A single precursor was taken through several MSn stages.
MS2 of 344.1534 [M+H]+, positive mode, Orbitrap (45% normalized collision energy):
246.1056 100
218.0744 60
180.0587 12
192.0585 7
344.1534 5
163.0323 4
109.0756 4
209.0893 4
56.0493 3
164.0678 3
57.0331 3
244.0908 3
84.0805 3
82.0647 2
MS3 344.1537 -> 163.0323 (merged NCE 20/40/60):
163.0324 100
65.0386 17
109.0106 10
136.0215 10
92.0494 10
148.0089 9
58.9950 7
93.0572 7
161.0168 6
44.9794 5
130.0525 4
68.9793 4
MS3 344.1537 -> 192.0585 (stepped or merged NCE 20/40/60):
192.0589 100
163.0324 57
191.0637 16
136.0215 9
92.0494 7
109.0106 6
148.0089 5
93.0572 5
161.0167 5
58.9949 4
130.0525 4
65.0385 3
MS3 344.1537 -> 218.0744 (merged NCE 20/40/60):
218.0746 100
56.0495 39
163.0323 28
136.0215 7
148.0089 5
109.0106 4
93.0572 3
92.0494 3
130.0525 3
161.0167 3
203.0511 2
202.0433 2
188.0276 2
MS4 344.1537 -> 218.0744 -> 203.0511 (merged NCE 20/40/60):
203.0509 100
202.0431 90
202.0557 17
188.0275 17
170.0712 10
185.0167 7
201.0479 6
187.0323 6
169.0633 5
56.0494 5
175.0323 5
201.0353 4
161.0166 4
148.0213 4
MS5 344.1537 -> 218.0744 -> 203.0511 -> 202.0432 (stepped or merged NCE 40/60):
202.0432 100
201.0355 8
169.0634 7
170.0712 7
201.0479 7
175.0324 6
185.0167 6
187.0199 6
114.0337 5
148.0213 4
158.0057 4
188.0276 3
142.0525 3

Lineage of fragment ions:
C17H22N5OS+ -(C9H15N3O)-> C8H7N2S+
C17H22N5OS+ -(C8H12N2O)-> C9H10N3S+
C17H22N5OS+ -(C6H10N2O)-> C11H12N3S+ -(CH3)-> C10H9N3S+ -(H)-> C10H8N3S+
What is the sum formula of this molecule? C17H21N5OS
In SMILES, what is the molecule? CCc1nc(C2CCCCN2c2ncnc3sc(C)c(C)c23)no1
